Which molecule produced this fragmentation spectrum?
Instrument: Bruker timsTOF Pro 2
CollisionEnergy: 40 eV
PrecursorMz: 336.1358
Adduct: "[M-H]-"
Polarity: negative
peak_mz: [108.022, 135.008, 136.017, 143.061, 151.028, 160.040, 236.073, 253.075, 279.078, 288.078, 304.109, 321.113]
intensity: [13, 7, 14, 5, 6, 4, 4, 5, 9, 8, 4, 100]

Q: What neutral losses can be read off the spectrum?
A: CH3 (a methyl radical) to 321.113; CH4O (methanol) to 304.109
Q: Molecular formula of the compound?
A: C19H19N3O3
Q: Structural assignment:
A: COc1ccc(O)cc1C(=O)NC(C)c1ccccc1-n1cccn1
Q: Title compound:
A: 5-hydroxy-2-methoxy-N-{1-[2-(1H-pyrazol-1-yl)phenyl]ethyl}benzamide
